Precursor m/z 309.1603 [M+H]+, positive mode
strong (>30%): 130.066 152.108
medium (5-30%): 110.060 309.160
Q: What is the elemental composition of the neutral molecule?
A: C19H20N2O2
Q: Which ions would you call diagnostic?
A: 130.066 = indolylmethyl (quinolinium)
Q: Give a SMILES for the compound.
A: CCCOc1ccccc1NC(=O)Cc1c[nH]c2ccccc12
Q: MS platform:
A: Bruker timsTOF Pro 2
Q: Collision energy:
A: 20 eV
Q: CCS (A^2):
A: 172.8
